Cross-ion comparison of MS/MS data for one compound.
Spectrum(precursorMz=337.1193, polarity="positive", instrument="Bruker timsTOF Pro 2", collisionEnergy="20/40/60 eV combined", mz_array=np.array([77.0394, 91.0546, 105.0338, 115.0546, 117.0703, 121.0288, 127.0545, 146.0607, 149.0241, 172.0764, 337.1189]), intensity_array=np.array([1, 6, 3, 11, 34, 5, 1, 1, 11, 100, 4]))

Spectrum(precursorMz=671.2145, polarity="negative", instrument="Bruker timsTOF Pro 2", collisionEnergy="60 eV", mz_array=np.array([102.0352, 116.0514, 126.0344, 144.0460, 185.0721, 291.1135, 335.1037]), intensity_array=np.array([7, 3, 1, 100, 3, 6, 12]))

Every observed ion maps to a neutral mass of 336.1120 from 337.1193 as [M+H]+; 336.1109 from 671.2145 as [2M-H]-.
FORMULA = C19H16N2O4
FRAGMENTS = from the [2M-H]- precursor, 335.1037 C19H15N2O4-, 291.1135 C18H15N2O2-, 144.0460 C9H6NO-, 116.0514 C8H6N-, 102.0352 C7H4N-
NAME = 3-{[1-(5-phenyl-1,3-oxazol-2-yl)ethyl]carbamoyl}benzoic acid
SMILES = c1cc(C(=O)O)cc(C(=O)NC(C)c2ncc(-c3ccccc3)o2)c1
